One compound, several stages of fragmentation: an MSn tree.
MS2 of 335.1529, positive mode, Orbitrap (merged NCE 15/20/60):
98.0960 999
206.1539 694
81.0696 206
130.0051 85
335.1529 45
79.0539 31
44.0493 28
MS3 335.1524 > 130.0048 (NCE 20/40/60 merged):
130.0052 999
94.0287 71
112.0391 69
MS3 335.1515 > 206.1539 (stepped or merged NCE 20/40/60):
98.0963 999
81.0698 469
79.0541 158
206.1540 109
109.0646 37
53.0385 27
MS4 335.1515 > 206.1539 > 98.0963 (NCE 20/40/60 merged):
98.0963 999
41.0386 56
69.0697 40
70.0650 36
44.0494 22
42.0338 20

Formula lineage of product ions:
C18H24ClN2O2+ -(C13H19NO)-> C5H5ClNO+
C18H24ClN2O2+ -(C5H4ClNO)-> C13H20NO+ -(C7H8O)-> C6H12N+
Which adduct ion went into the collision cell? [M+H]+
Which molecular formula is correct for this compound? C18H23ClN2O2
Can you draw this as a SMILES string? O=C(C1CC=CCC1)N1CCC(COc2ccncc2Cl)CC1
